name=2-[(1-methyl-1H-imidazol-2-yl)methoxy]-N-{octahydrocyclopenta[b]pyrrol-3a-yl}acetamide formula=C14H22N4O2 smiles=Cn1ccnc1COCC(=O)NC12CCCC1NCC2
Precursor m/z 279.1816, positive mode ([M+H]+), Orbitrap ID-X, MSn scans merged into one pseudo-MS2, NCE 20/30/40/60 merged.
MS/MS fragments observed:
42.0338 7 C2H4N+
54.0338 20 C3H4N+
55.0542 4 C4H7+
56.0494 2 C3H6N+
67.0541 2 C5H7+
91.0541 3 C7H7+
93.0698 6 C7H9+
95.0602 100 C5H7N2+
97.0760 14 C5H9N2+
110.0963 6 C7H12N+
111.0551 3 C5H7N2O+
122.0963 11 C8H12N+
153.0658 17 C7H9N2O2+
165.1022 3 C9H13N2O+
169.1337 3 C9H17N2O+
183.1128 37 C9H15N2O2+
197.1285 19 C10H17N2O2+
279.1815 66 C14H23N4O2+
